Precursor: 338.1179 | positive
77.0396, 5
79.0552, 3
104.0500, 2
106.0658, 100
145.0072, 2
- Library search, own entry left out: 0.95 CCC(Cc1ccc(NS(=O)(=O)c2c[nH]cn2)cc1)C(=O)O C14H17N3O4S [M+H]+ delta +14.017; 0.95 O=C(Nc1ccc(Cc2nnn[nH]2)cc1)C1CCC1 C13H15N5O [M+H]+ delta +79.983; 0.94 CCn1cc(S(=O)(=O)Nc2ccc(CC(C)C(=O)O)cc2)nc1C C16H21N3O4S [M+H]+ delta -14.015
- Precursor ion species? [M+H]+
- State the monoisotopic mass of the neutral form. 337.1096
- Determine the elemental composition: C15H19N3O4S
- What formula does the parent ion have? C15H20N3O4S+
- Top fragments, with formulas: 106.0658 C7H8N+; 79.0552 C6H7+; 77.0396 C6H5+
- Top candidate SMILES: Cn1ccc(S(=O)(=O)Nc2ccc(CC(CC)C(=O)O)cc2)n1
- Compound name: 2-{[4-(1-methyl-1H-pyrazole-3-sulfonamido)phenyl]methyl}butanoic acid
- Instrument: Bruker timsTOF Pro 2
- Collision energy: 60 eV
- Collision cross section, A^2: 170.2
